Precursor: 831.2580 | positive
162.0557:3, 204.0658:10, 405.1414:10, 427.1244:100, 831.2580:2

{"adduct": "[2M+Na]+", "formula": "C21H19F3N2O3", "precursor_ion": "C42H38F6N4NaO6+", "smiles": "O=C(CCN1C(=O)COc2ccccc21)N1CCCc2cc(C(F)(F)F)ccc21", "instrument": "Bruker timsTOF Pro 2", "collision_energy": "20/40/60 eV combined", "ccs": "276.9"}
